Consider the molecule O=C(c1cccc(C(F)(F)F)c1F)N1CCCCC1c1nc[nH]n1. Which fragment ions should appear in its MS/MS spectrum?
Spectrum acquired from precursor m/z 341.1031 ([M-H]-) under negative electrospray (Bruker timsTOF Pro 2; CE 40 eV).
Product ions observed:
major (>30%)	143.011 [C7H2F3-] 163.018 [C7H3F4-] 177.078 [C8H9N4O-] 234.068 [C14H8N3O-] 281.085 [C15H10FN4O-] 294.086 [C14H11F3N3O-] 301.091 [C15H11F2N4O-] 321.098 [C15H12F3N4O-]
moderate (5-30%)	226.033 227.037 254.073 [C14H9FN3O-] 261.078 267.050 [C11H6F3N4O-] 274.080 280.077
